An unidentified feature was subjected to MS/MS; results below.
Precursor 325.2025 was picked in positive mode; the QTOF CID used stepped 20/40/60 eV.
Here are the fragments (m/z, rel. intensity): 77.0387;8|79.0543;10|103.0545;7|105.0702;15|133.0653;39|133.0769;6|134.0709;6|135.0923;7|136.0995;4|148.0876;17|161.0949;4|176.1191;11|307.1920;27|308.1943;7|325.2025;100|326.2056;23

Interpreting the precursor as [M+H]+ gives M = 325.2025 - 1.0073, i.e. 324.1952 Da.
24 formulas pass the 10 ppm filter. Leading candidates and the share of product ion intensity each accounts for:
C19H24N4O +0.7 ppm, 84%
C16H25FN4O2 -2.9 ppm, 84%
C16H28N4OS -9.7 ppm, 70%
Equal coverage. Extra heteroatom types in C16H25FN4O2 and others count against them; C19H24N4O stands (+0.7 ppm, RDBE 10).
Fragment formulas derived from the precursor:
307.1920 C19H23N4+, loss of water (H2O)
176.1191 C10H14N3+, loss of C9H11NO
148.0876 C8H10N3+, loss of C11H15NO
133.0653 C9H9O+, loss of C10H16N4
105.0702 C8H9+, loss of C11H16N4O
The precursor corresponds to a C19H24N4O species with structure C(=O)(Nc1ccc(N2CCN(C)CC2)cn1)c1ccc(CC)cc1.
